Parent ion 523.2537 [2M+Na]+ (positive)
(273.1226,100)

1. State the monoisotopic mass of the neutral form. 250.1317
2. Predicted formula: C13H18N2O3
3. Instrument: Bruker timsTOF Pro 2
4. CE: stepped 20/40/60 eV
5. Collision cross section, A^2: 227.7
